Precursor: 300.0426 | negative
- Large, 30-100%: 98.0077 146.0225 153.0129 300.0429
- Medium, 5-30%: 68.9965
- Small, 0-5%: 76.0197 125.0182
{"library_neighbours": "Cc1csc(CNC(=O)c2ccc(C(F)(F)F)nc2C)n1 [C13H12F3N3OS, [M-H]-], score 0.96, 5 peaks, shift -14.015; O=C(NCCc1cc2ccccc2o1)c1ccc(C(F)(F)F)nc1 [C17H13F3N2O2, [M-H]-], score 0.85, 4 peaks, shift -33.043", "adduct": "[M-H]-", "candidate_formulas": "C12H10F3N3OS (+0.7 ppm), C10H17Cl2NO5 (+5.0 ppm), C12H13FNO5P (-5.5 ppm); 55 CHNOPSFCl formulas within 10 ppm", "formula": "C12H10F3N3OS", "precursor_ion": "C12H9F3N3OS-", "fragments": "153.0129 C6H5N2OS-; 146.0225 C6H3F3N-; 68.9965 CF3-", "groups": "amide; pyridine; thiazole; trifluoromethyl", "smiles": "Cc1csc(CNC(=O)c2ccc(C(F)(F)F)nc2)n1", "instrument": "Bruker timsTOF Pro 2", "collision_energy": "20/40/60 eV combined", "ccs": "164.5"}
